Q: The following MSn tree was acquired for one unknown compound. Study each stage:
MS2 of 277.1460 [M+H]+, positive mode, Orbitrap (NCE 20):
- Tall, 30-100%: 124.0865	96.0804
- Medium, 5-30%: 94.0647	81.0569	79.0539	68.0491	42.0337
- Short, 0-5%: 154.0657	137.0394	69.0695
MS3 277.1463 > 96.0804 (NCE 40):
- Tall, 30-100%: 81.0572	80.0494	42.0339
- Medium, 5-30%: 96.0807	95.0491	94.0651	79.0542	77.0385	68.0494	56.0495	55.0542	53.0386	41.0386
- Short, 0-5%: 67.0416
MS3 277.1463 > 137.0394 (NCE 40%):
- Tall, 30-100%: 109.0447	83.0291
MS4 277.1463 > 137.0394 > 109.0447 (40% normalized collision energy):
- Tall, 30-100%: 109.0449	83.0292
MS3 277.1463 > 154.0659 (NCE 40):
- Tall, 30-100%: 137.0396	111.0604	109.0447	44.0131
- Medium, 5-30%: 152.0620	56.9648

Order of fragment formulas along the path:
C14H18FN4O+ -(C6H12N4)-> C8H6FO+ -(CO)-> C7H6F+
C14H18FN4O+ -(C6H9N3)-> C8H9FNO+
{"formula": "C14H17FN4O", "smiles": "Cc1ccc(F)cc1C(=O)NC(C)(C)c1cn(C)nn1"}
